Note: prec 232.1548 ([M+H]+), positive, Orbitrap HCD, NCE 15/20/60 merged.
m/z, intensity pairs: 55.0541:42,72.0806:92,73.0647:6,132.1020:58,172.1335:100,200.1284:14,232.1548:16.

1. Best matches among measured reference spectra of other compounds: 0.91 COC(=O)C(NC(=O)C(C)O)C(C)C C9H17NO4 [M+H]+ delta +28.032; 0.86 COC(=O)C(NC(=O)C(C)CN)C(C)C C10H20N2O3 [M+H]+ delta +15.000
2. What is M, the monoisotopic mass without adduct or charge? 231.1471
3. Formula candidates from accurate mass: C11H21NO4 (+2.0 ppm), C12H17N5 (-3.8 ppm)
4. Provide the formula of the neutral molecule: C11H21NO4
5. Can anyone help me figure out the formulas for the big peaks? 200.1284 C10H18NO3+, 172.1335 C9H18NO2+, 132.1020 C6H14NO2+, 73.0647 C4H9O+, 72.0806 C4H10N+, 55.0541 C4H7+
6. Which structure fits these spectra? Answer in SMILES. COC(=O)C(NC(=O)C(O)C(C)C)C(C)C
